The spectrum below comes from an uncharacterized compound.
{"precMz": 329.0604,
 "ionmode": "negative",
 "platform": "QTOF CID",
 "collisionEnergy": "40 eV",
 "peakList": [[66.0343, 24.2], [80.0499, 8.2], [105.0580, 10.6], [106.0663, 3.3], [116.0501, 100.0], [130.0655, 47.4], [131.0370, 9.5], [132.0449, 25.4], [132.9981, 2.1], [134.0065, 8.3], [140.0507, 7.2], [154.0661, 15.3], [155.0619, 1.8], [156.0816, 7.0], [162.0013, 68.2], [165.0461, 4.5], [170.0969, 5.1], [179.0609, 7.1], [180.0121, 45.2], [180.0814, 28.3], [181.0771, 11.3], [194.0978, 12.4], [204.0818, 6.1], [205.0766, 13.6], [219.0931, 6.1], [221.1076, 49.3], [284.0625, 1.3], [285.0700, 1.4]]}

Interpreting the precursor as [M-H]- gives M = 329.0604 + 1.0073, i.e. 330.0677 Da.
Considering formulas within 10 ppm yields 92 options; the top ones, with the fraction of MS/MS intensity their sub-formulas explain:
C16H14N2O4S +0.8 ppm, 100%
C14H16F2N2OS2 +1.4 ppm, 96%
C15H12FN4O2P -1.6 ppm, 91%
C16H12ClFN4O -2.1 ppm, 90%
C13H15FN2O5S -2.7 ppm, 99%
On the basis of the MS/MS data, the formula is C16H14N2O4S (+0.8 ppm; 11 rings and double bonds).
How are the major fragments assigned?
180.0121 C8H6NO2S-, loss of C8H7NO2
162.0013 C8H4NOS-, loss of C8H9NO3
134.0065 C7H4NS-, loss of C9H9NO4
132.0449 C8H6NO-, loss of C8H7NO3S
116.0501 C8H6N-, loss of C8H7NO4S
106.0663 C7H8N-, loss of C9H5NO4S
105.0580 C7H7N-, loss of C9H6NO4S
The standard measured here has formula C16H14N2O4S and structure Cc1cc(C#N)ccc1S(=O)(=O)Nc1cccc(CC(=O)O)c1.
